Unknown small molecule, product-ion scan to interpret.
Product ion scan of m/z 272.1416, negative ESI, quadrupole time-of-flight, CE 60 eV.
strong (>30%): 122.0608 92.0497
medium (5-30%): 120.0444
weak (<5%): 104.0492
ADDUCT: [M-H]-
FORMULA: C15H19N3O2
SMILES: CN(C)C(=O)c1ccc(CNc2cccc(CO)c2)[nH]1
NAME: 5-({[3-(hydroxymethyl)phenyl]amino}methyl)-N,N-dimethyl-1H-pyrrole-2-carboxamide
